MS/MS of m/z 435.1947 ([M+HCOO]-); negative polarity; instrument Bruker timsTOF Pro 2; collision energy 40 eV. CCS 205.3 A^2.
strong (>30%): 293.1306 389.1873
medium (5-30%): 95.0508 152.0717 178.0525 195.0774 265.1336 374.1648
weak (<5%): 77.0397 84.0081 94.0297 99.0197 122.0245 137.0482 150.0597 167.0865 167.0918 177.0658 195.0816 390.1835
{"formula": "C24H26N2O3", "smiles": "Cc1cc(C(=O)NCC(=O)NCCC(c2ccccc2)c2ccccc2)c(C)o1"}
